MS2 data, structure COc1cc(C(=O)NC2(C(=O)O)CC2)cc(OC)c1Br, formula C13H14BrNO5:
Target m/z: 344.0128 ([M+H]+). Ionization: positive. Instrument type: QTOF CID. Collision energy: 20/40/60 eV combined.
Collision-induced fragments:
(108.0579,3), (146.9457,2), (154.9502,15), (156.9293,4), (169.9369,6), (184.9237,9), (186.9760,6), (199.9475,16), (214.9702,15), (242.9661,100)
Ion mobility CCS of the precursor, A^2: 171.1
